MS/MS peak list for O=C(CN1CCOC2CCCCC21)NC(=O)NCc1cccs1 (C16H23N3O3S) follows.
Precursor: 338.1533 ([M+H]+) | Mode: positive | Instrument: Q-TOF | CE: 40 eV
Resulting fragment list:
ABUNDANT (>30%): m/z 154.1232 / 225.1239
LESS ABUNDANT (5-30%): m/z 74.0603 / 81.0700 / 97.0111 / 101.0712 / 127.0508 / 199.1447
